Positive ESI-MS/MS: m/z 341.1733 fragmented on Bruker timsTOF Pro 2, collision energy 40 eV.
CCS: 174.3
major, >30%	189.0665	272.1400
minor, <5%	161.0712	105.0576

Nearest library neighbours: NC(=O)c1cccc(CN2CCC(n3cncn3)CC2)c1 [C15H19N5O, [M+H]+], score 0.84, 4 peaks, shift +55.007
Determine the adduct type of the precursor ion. [M+H]+
Neutral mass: 340.1648
Formula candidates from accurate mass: C11H22F2N6O4 (-3.0 ppm), C17H20N6O2 (+3.7 ppm), C12H18F2N10 (-7.0 ppm), C19H29ClOS (+9.6 ppm), C25H21F (+9.7 ppm); 45 CHNOPSFCl formulas within 10 ppm
Neutral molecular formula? C17H20N6O2
What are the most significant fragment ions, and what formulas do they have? 272.1400 C15H18N3O2+, 189.0665 C10H9N2O2+, 161.0712 C9H9N2O+
What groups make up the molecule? amide, urea, benzene ring, pyrrolidine
What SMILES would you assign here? C(C1CCCN1C(=O)c1ccc(N2CCNC2=O)cc1)n1ccnn1
